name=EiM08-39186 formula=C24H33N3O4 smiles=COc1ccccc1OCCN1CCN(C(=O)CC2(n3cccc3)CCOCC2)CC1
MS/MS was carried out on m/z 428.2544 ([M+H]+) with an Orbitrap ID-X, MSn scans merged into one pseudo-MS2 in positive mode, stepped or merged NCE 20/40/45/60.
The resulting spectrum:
Big peaks (above 30% of base peak):
428.2543 [C24H34N3O4+], 263.1390 [C14H19N2O3+], 237.1598 [C13H21N2O2+], 150.0913 [C9H12NO+], 120.0807 [C8H10N+], 113.1072 [C6H13N2+]
Mid-size peaks (5-30%):
92.0494 [C6H6N+], 65.0385 [C5H5+]
